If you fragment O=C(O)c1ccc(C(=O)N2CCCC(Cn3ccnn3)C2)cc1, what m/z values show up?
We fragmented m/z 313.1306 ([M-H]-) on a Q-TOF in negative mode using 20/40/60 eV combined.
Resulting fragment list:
strong (>30%): 241.1353 313.1312 [C16H17N4O3-]
medium (5-30%): 108.0821 [C7H10N-] 119.0502 144.0457 [C9H6NO-]
weak (<5%): 120.0462 [C7H6NO-] 135.0927 [C8H11N2-] 146.0615 [C9H8NO-] 163.0881 239.1195
Ion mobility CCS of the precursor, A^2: 182.1
